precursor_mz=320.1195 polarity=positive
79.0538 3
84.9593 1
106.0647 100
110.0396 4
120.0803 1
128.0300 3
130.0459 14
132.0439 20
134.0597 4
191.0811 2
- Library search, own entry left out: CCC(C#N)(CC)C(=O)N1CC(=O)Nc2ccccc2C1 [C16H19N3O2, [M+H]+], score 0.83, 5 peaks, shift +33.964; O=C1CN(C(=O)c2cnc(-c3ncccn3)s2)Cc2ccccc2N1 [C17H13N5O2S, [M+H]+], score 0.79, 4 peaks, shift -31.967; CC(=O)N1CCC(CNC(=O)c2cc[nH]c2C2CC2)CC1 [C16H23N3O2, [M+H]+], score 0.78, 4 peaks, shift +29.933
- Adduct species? [M+H]+
- Possible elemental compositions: C11H15F6N3O (+0.9 ppm), C9H20F3N5S2 (+3.1 ppm), C16H15F2N3O2 (-3.2 ppm), C14H14F5N3 (+4.5 ppm); 27 CHNOPSFCl formulas within 5 ppm
- Give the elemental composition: C16H15F2N3O2
- Fragment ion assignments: 134.0597 C8H8NO+; 132.0439 C8H6NO+; 130.0459 C6H6F2N+; 110.0396 C6H5FN+; 106.0647 C7H8N+; 79.0538 C6H7+
- List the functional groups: amide; urea; benzene ring; aryl fluoride
- Which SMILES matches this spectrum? CNC(=O)Cc1ccc(NC(=O)Nc2c(F)cccc2F)cc1
- Instrument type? Orbitrap ID-X
- Collision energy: NCE 60
